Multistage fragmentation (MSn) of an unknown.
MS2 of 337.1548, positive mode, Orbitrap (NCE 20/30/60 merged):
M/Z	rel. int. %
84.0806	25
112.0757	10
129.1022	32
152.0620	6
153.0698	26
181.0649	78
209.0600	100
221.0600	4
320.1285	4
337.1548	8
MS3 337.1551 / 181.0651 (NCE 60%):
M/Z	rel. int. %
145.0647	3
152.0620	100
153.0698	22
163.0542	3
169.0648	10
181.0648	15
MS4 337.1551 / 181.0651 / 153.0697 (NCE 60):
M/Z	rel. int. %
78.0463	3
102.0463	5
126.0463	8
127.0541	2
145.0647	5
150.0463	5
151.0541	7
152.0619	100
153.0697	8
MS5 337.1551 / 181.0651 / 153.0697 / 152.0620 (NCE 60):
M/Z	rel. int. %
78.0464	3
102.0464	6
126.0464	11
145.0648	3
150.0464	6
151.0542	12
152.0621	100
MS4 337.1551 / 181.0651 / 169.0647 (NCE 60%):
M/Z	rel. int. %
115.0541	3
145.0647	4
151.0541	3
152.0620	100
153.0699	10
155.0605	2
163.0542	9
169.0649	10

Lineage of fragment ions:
C20H21N2O3+, minus C7H12N2O2 gives C13H9O+, minus CO gives C12H9+, minus H gives C12H8+
C20H21N2O3+, minus C7H12N2O2 gives C13H9O+, minus C gives C12H9O+
1. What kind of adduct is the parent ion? [M+H]+
2. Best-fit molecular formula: C20H20N2O3
3. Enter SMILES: NC(=O)C1CCCN(C(=O)Cc2cc3c(ccc4ccccc43)o2)C1
